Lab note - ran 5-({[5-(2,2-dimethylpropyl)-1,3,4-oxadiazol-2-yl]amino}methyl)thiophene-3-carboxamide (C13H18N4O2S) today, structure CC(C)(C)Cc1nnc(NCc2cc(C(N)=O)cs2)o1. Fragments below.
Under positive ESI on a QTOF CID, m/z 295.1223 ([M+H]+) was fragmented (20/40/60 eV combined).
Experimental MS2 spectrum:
over 30%: [140.017 [C6H6NOS+], 113.006 [C5H5OS+]]
5 to 30%: [278.096 [C13H16N3O2S+], 141.013, 295.123 [C13H19N4O2S+], 85.011 [C4H5S+]]
up to 5%: [97.011 [C5H5S+], 94.996 [C5H3S+], 112.022 [C5H6NS+]]
